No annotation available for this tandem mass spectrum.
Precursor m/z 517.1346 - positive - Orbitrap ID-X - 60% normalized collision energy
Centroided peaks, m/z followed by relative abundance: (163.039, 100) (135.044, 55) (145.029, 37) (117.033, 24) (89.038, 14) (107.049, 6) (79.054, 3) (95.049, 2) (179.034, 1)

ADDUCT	[M+H]+
FRAGMENTS	163.039 C9H7O3+, 145.029 C9H5O2+, 135.044 C8H7O2+, 117.033 C8H5O+, 89.038 C7H5+
FORMULA	C25H24O12
RDBE	14
CLASS	Organooxygen compounds / Alcohols and polyols
NP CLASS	Shikimates and Phenylpropanoids / Phenylpropanoids (C6-C3)
GROUPS	carboxylic acid, ester, phenol, alcohol, benzene ring
SMILES	O=C(C=Cc1ccc(O)c(O)c1)OC1CC(O)(C(=O)O)CC(O)C1OC(=O)C=Cc1ccc(O)c(O)c1
MAIN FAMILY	Asteraceae
